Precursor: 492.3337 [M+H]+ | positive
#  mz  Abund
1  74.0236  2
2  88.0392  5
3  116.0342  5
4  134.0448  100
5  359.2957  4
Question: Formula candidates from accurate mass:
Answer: C21H42F5N5O2 (+1.1 ppm), C17H44F2N9O3P (-1.7 ppm), C28H45NO6 (+3.5 ppm), C22H46FN7S2 (+4.9 ppm); 29 CHNOPSFCl formulas within 5 ppm
Question: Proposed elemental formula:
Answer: C28H45NO6
Question: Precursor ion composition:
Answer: C28H46NO6+
Question: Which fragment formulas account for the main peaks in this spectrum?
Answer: 359.2957 C24H39O2+; 134.0448 C4H8NO4+; 116.0342 C4H6NO3+; 88.0392 C3H6NO2+
Question: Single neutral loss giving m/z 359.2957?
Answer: C4H7NO4
Question: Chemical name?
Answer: alpha-2,3-sialyltransferase-IN-1
Question: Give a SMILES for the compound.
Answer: CC(CCC(=O)O)C1CCC2C3CCC4CC(OC(=O)C(N)CC(=O)O)CCC4(C)C3CCC12C
Question: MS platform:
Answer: Orbitrap ID-X
Question: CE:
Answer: 20% (normalized)
